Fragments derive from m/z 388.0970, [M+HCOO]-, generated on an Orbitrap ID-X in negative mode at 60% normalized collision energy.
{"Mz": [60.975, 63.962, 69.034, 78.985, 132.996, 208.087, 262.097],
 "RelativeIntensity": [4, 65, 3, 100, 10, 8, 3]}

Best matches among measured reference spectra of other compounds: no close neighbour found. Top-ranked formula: C17H17N3O3S. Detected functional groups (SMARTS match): amide, sulfone, benzene ring, imidazole. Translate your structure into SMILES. c1cc(NC(=O)CCS(C)(=O)=O)ccc1-n1cnc2ccccc21.
